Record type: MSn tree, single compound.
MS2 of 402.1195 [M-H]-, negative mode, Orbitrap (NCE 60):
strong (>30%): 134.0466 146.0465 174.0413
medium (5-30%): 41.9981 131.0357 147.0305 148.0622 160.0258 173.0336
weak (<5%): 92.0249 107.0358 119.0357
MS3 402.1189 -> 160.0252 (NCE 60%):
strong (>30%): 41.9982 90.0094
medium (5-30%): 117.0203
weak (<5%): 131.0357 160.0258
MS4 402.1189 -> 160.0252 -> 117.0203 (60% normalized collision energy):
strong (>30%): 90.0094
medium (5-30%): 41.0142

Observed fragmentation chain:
C21H16N5O4- -(C15H14O3)-> C6H2N5O- -(CHNO)-> C5HN4-
Neutral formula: C21H17N5O4
Q: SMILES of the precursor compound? O=C(O)Cn1cnc2c(NC(=O)OC(c3ccccc3)c3ccccc3)ncnc21
